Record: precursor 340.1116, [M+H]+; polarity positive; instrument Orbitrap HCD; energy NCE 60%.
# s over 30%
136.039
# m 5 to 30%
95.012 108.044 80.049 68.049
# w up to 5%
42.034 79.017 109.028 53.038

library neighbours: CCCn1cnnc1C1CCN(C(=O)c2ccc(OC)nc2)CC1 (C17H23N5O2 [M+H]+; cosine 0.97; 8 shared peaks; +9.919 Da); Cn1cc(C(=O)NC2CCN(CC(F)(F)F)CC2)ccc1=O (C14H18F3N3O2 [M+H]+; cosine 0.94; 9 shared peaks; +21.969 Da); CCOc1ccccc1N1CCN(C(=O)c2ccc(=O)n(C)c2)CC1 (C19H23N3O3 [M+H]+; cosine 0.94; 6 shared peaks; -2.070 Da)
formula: C18H17N3O2S
fragments: 136.039 C7H6NO2+; 108.044 C6H6NO+; 80.049 C5H6N+; 68.049 C4H6N+
smiles: Cc1ccc(-c2nc(NC(=O)c3ccc(=O)n(C)c3)sc2C)cc1
